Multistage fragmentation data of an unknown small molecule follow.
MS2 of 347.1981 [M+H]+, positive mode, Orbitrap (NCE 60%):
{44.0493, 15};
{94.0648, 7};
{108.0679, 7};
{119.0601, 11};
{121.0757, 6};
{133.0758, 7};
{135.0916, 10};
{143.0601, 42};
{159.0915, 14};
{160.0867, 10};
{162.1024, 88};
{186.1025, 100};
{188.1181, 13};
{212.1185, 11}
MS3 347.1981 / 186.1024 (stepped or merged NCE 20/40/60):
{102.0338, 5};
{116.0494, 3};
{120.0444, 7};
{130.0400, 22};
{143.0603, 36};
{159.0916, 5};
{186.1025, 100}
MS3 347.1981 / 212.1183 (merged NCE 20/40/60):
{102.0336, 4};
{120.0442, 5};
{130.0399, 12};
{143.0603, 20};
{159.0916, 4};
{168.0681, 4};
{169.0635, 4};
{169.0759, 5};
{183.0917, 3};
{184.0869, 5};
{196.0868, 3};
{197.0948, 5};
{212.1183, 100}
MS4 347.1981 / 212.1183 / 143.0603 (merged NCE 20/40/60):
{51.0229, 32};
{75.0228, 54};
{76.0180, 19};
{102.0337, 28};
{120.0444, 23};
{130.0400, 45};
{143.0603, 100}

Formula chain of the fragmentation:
C20H23N6+, minus C9H11N3 gives C11H12N3+
C20H23N6+, minus C7H9N3 gives C13H14N3+, minus C4H7N gives C9H7N2+
formula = C20H22N6
smiles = Cc1nc2ccccc2nc1N1CCN(c2ccc(C3CC3)nn2)CC1
name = 2-[4-(6-Cyclopropylpyridazin-3-yl)piperazin-1-yl]-3-methylquinoxaline
